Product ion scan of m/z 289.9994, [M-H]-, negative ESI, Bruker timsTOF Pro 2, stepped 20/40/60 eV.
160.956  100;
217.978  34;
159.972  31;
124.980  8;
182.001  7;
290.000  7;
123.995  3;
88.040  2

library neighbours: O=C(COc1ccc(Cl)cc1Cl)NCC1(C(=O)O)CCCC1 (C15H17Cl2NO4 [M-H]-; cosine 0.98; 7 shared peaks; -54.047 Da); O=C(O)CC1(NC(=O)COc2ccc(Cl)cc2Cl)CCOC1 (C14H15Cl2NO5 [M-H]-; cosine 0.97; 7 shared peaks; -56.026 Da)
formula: C11H11Cl2NO4
smiles: O=C(O)CCNC(=O)COc1ccc(Cl)cc1Cl
name: 3-[2-(2,4-dichlorophenoxy)acetamido]propanoic acid
